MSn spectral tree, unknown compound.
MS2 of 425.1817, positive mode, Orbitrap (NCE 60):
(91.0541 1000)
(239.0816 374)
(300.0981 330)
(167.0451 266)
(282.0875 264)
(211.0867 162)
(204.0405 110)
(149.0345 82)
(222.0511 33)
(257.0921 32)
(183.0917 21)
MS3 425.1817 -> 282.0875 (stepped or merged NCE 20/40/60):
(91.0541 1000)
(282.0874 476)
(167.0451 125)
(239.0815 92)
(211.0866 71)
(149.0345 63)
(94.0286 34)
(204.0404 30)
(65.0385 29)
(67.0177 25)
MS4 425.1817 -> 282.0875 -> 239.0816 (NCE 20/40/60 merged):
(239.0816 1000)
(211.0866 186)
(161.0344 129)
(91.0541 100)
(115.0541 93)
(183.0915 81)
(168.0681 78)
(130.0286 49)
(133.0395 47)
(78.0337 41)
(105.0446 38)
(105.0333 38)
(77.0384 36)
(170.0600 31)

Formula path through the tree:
C22H25N4O5+ -(C7H13NO2)-> C15H12N3O3+ -(CHNO)-> C14H11N2O2+
{"adduct": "[M+H]+", "formula": "C22H24N4O5", "smiles": "COC(=O)C1CCN(C(=O)c2cn(C)c3c(=O)n(Cc4ccccc4)c(=O)[nH]c23)CC1"}
